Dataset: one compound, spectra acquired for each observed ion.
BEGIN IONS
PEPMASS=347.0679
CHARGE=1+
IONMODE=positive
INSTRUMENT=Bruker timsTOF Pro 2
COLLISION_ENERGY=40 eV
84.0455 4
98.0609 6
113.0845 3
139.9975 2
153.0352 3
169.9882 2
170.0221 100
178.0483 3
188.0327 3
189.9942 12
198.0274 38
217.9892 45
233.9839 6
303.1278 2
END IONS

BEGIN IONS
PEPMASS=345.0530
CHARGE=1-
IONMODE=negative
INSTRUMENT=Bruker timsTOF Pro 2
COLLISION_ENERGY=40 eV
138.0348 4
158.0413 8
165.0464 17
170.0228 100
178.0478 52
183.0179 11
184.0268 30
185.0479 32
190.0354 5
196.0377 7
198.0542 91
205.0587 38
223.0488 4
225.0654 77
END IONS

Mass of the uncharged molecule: 346.0606 from 347.0679 as [M+H]+, 346.0603 from 345.0530 as [M-H]-.
Formula:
C14H13F3N2O3S
What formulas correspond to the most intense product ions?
from the [M-H]- precursor, 170.0228 C8H3F3N-
Structural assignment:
FC(F)(F)c1cc(S(=O)(=O)C(C)C(=O)NC2CC2)ccc1C#N
Known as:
2-[4-cyano-3-(trifluoromethyl)benzenesulfonyl]-N-cyclopropylpropanamide
